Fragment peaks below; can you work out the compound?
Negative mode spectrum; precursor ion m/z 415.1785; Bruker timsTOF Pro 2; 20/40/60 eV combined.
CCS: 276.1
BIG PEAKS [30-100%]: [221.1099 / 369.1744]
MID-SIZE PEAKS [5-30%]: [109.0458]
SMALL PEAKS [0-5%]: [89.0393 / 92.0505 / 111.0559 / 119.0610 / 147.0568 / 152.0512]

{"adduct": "[M+HCOO]-", "neutral_mass": "370.1805", "precursor_ion": "C21H24FN4O4-", "fragments": "369.1744 C20H22FN4O2-; 221.1099 C12H14FN2O-; 152.0512 C8H7FNO-; 109.0458 C7H6F-", "neutral_losses": "CH2O2 (formic acid from the adduct) to 369.1744", "formula": "C20H23FN4O2", "rdbe": "11", "groups": "amide; urea; benzene ring; pyridine; piperazine; aryl fluoride", "smiles": "Cc1ccc(C(=O)N2CCN(C(=O)NCc3ccncc3C)CC2)cc1F"}
